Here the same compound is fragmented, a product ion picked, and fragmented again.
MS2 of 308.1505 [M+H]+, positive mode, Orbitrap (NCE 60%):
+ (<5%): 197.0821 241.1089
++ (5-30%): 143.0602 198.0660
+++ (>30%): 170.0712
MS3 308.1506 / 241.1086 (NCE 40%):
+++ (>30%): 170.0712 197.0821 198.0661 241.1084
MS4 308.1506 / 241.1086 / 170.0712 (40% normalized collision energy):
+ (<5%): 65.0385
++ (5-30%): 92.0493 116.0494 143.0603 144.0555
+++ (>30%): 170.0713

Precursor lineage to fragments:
C17H18N5O+, minus C4H5N gives C13H13N4O+, minus C3H5NO gives C10H8N3+
1. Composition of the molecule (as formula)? C17H17N5O
2. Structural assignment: O=C(NCCn1cccc1)c1cccc(Nc2ncccn2)c1
